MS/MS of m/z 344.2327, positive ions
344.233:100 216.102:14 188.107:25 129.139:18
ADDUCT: [M+H]+
CANDIDATE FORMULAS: C20H29N3O2 (-1.6 ppm), C13H29N9S (-3.6 ppm), C15H32F3N3S (-4.3 ppm), C17H30FN3O3 (-4.9 ppm); 11 CHNOPSFCl formulas within 5 ppm
FORMULA: C20H29N3O2
PRECURSOR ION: C20H30N3O2+
FRAGMENTS: 216.102 C13H14NO2+; 188.107 C12H14NO+; 129.139 C7H17N2+
CLASS: Carboxylic acids and derivatives / Amino acids, peptides, and analogues
SMILES: C1CN(CCC)CCN1C(=O)CN1C(=O)C(C)(C)c2cc(C)ccc21
NAME: 3,3,5-TRIMETHYL-1-[2-OXO-2-(4-PROPYLPIPERAZIN-1-YL)ETHYL]-2,3-DIHYDRO-1H-INDOL-2-ONE
INSTRUMENT: Orbitrap ID-X
COLLISION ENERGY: 20% (normalized)
